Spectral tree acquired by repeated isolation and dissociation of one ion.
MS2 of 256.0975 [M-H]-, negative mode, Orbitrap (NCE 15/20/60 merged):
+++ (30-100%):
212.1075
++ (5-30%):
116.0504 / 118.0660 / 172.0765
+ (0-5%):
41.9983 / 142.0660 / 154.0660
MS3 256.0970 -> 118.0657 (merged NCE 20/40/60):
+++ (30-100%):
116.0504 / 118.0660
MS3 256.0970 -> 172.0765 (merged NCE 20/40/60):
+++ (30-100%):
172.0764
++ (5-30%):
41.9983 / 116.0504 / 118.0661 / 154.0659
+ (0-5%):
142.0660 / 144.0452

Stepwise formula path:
C15H14NO3- -(C7H6O3)-> C8H8N-
C15H14NO3- -(C4H4O2)-> C11H10NO-
1. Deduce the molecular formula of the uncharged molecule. C15H15NO3
2. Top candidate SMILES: C(=O)(C1CC12CC2)N1CC(C(=O)O)c2ccccc21
